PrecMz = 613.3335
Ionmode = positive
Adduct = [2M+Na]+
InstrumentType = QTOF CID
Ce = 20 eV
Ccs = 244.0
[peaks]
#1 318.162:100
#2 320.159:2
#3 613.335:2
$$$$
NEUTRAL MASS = 295.1718
FORMULA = C15H25N3OS
FRAGMENTS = 318.162 C15H25N3NaOS+
